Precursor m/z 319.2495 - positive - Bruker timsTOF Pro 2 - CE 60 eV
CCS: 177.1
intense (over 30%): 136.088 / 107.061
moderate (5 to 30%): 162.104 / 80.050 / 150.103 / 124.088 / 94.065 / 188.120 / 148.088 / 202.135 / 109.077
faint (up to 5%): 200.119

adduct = [M+H]+
neutral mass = 318.2420
formula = C18H30N4O
fragments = 162.104 C9H12N3+, 150.103 C8H12N3+, 136.088 C7H10N3+, 107.061 C6H7N2+, 80.050 C5H6N+
rdbe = 6
groups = amide, piperidine, pyrimidine
smiles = CCN(CC)C(=O)CCC1CCN(c2ncc(C)c(C)n2)CC1
